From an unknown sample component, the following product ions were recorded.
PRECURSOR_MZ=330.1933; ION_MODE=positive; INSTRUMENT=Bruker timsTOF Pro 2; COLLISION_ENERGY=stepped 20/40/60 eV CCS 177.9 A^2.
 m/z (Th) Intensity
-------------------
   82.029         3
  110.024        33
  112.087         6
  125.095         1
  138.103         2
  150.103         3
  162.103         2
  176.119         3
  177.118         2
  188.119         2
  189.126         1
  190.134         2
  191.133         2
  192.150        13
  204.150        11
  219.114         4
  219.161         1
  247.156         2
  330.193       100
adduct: [M+H]+
formula: C17H23N5O2
name: 5-[(3R,4R)-4-cyclopropyl-1-(2-methyl-1,3-oxazole-4-carbonyl)pyrrolidin-3-yl]-3-(propan-2-yl)-1H-1,2,4-triazole
smiles: Cc1nc(C(=O)N2CC(c3nc(C(C)C)n[nH]3)C(C3CC3)C2)co1
